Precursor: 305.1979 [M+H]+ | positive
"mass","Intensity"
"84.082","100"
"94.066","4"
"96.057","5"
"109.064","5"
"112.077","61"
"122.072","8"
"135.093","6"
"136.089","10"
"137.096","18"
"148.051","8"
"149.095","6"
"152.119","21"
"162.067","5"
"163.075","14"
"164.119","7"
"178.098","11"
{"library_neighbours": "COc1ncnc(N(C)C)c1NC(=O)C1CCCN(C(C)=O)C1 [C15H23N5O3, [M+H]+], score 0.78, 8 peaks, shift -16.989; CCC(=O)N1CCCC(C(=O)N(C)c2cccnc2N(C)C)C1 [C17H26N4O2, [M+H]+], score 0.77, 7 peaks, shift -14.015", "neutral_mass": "304.1899", "formula": "C16H24N4O2", "fragments": "178.098 C9H12N3O+, 152.119 C8H14N3+, 136.089 C7H10N3+, 112.077 C6H10NO+, 84.082 C5H10N+", "diagnostic_ions": "84.082 = tetrahydropyridinium (piperidine type)", "smiles": "CC(=O)N1CCCC(C(=O)Nc2cnc(C(C)(C)C)nc2)C1", "instrument": "Bruker timsTOF Pro 2", "collision_energy": "60 eV", "ccs": "177.0"}
